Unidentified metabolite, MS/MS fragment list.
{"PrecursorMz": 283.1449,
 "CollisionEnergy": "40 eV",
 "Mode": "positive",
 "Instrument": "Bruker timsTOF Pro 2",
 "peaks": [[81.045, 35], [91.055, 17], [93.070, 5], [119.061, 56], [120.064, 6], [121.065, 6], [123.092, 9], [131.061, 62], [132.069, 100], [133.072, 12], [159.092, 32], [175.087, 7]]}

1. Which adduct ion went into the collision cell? [M+H]+
2. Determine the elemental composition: C17H18N2O2
3. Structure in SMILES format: Cc1ccc(OCC(O)Cn2cnc3ccccc32)cc1
